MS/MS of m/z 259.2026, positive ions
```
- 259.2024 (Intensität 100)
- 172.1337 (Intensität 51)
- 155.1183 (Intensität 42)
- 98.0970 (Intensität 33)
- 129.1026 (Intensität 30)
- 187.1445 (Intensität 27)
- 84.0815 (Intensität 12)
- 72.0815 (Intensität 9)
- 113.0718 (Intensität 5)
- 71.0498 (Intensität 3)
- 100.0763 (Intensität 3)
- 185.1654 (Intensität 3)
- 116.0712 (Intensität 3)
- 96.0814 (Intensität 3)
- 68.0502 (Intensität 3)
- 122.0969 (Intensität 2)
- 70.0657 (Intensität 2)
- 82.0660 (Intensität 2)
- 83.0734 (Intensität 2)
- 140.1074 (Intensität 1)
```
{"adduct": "[M+H]+", "candidate_formulas": "C13H26N2O3 (+3.8 ppm), C11H23FN6 (-5.8 ppm)", "formula": "C13H26N2O3", "fragments": "187.1445 C9H19N2O2+; 172.1337 C9H18NO2+; 155.1183 C8H15N2O+; 129.1026 C6H13N2O+; 113.0718 C5H9N2O+; 98.0970 C6H12N+; 84.0815 C5H10N+; 72.0815 C4H10N+", "neutral_losses": "C4H9NO (morpholine) to 172.1337", "smiles": "COCC1CN(CC(=O)NC(C)C)CC(C)(C)O1", "instrument": "Bruker timsTOF Pro 2", "collision_energy": "20/40/60 eV combined", "ccs": "167.2"}
